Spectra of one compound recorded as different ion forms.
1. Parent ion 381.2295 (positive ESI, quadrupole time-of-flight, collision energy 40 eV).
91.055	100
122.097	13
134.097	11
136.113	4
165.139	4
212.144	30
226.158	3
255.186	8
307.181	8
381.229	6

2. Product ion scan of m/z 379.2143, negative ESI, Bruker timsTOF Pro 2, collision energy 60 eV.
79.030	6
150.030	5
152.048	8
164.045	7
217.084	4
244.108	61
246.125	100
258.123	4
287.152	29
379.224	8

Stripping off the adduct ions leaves 380.2222 from 381.2295 as [M+H]+, 380.2216 from 379.2143 as [M-H]-.
Formula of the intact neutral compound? C22H28N4O2
Fragment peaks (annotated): from the [M+H]+ precursor, 255.186 C17H23N2+, 212.144 C15H18N+, 134.097 C9H12N+, 122.097 C8H12N+, 91.055 C7H7+
Deduced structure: Cn1c(=O)cc(N2CC34CCCCC3(CN(Cc3ccccc3)C4)C2)[nH]c1=O
